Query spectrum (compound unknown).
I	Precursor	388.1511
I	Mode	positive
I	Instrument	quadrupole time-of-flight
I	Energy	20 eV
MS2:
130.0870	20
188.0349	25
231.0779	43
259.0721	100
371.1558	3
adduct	[M+H]+
formula	C19H21N3O6
smiles	CN(CC(=O)N1CCCC(C(=O)O)C1)C(=O)c1ccc2c(c1)C(=O)N(C)C2=O
